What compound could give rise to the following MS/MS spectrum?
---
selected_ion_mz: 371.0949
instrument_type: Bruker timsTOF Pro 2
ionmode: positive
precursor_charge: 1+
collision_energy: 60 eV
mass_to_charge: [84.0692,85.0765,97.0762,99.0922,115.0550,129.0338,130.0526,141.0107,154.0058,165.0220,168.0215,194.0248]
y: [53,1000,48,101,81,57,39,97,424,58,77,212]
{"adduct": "[M+H]+", "neutral_mass": "370.0866", "precursor_ion": "C15H20ClN4O3S+", "fragments": "141.0107 C7H6ClO+; 99.0922 C5H11N2+; 85.0765 C4H9N2+", "formula": "C15H19ClN4O3S", "rdbe": "8", "groups": "methoxy; secondary amine; sulfonamide; benzene ring; piperazine; pyrazole; aryl chloride", "name": "1-{[1-(5-chloro-2-methoxyphenyl)-1H-pyrazol-4-yl]sulfonyl}-3-methylpiperazine", "smiles": "COc1ccc(Cl)cc1-n1cc(S(=O)(=O)N2CCNC(C)C2)cn1"}
